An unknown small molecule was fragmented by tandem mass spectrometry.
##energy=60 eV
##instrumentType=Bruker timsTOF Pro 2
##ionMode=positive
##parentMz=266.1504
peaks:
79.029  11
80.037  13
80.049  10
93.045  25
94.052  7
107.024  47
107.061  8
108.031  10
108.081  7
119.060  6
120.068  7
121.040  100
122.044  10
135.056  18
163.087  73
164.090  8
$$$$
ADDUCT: [M+H]+
NEUTRAL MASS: 265.1426
FORMULA: C13H19N3O3
GROUPS: ester, amide, methoxy, imidazole
SMILES: COC(=O)CCNC(=O)c1cn2c(n1)CC(C)CC2
NAME: methyl 3-({7-methyl-5H,6H,7H,8H-imidazo[1,2-a]pyridin-2-yl}formamido)propanoate
